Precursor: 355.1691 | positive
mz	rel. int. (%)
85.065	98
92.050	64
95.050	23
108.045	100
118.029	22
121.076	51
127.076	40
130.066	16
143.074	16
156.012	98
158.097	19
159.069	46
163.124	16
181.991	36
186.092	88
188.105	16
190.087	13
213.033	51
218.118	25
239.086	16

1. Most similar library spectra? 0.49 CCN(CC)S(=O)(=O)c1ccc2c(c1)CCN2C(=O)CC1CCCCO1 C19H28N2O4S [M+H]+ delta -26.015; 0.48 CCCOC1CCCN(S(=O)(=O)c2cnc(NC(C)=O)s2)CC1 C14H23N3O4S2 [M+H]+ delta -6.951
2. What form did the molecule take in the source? [M+H]+
3. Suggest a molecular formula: C17H26N2O4S
4. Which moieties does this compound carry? amide; methoxy; sulfonamide; benzene ring
5. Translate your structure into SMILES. COC1(CC(=O)Nc2ccc(S(=O)(=O)N(C)C(C)C)cc2)CCC1
6. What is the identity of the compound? 2-(1-methoxycyclobutyl)-N-{4-[methyl(propan-2-yl)sulfamoyl]phenyl}acetamide
7. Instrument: Bruker timsTOF Pro 2
8. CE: 40 eV
9. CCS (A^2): 189.4
